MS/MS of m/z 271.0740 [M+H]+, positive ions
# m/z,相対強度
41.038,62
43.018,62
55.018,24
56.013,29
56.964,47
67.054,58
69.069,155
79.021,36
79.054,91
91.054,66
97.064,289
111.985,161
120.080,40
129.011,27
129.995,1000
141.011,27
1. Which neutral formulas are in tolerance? C14H10F4O (-0.2 ppm), C11H14N2O4S (-2.6 ppm), C13H15ClO4 (+3.1 ppm); 19 CHNOPSFCl formulas within 5 ppm
2. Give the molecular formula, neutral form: C11H14N2O4S
3. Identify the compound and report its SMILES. O=C(NCC1(C(=O)O)CCOCC1)c1cscn1
4. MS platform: Orbitrap ID-X
5. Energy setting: 60% (normalized)
